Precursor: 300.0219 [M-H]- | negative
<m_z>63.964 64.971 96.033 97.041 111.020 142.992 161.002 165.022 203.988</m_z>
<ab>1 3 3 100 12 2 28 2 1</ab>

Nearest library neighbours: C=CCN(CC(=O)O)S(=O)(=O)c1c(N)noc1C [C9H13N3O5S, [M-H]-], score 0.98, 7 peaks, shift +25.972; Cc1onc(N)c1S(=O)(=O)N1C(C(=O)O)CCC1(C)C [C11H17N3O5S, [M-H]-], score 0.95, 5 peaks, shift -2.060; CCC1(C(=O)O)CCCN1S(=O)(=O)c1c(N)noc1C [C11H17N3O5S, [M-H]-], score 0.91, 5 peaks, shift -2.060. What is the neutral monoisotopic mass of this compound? 301.0288. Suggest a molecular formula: C11H12ClN3O3S. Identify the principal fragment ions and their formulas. 161.002 C4H5N2O3S-, 97.041 C4H5N2O-. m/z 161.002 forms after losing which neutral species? C7H6ClN. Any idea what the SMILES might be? Cc1onc(N)c1S(=O)(=O)NCc1ccccc1Cl. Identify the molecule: 3-amino-N-[(2-chlorophenyl)methyl]-5-methyl-1,2-oxazole-4-sulfonamide. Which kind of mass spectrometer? Bruker timsTOF Pro 2. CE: 40 eV. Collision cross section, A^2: 163.1.
